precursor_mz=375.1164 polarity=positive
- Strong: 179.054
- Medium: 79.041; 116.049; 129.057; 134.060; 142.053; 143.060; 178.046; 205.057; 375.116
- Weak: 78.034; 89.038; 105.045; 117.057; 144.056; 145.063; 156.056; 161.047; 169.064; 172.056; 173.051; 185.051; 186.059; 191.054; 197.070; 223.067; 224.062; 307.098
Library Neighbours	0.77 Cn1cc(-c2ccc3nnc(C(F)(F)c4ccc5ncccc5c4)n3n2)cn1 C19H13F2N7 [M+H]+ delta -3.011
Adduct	[M+H]+
Formula	C20H12F2N6
Fragments	179.054 C10H7F2N+, 178.046 C10H6F2N+, 78.034 C5H4N+
Smiles	c1cnccc1-c1ccc2nnc(C(F)(F)c3ccc4ncccc4c3)n2n1
Instrument	Orbitrap ID-X
Collision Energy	60% (normalized)
